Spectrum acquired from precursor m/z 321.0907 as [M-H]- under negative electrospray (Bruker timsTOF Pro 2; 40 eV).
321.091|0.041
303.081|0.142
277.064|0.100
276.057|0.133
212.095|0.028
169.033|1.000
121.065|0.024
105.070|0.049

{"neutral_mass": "322.0987", "candidate_formulas": "C15H18N2O4S (-2.3 ppm), C14H21F2O2PS (+3.7 ppm), C8H15F5N6S (-6.0 ppm), C9H16FN6O4P (+7.8 ppm), C16H16F2N2OS (+8.8 ppm); 65 CHNOPSFCl formulas within 10 ppm", "formula": "C15H18N2O4S", "neutral_losses": "H2O (water) to 303.081", "smiles": "c1cc(C)c(C)cc1S(=O)(=O)Nc1ccc(=O)n(CCO)c1", "name": "N-[1-(2-hydroxyethyl)-6-oxo-1,6-dihydropyridin-3-yl]-3,4-dimethylbenzene-1-sulfonamide"}
